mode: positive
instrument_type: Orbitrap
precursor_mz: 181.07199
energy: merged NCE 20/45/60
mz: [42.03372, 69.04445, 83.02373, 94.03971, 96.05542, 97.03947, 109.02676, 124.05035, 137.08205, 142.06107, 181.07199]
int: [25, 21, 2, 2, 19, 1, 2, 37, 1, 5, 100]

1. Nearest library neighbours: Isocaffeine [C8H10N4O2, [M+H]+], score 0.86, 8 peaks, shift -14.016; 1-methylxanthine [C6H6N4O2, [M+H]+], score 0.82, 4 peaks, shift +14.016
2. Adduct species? [M+H]+
3. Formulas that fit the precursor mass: C7H8N4O2 (-0.1 ppm), C7H16OS2 (+2.5 ppm)
4. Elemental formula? C7H8N4O2
5. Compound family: Imidazopyrimidines / Purines and purine derivatives
6. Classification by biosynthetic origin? Alkaloids / Pseudoalkaloids / Purine alkaloids
7. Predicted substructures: imidazole; pyrimidine
8. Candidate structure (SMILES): Cn1c(=O)c2[nH]cnc2n(C)c1=O
9. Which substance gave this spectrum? theophylline
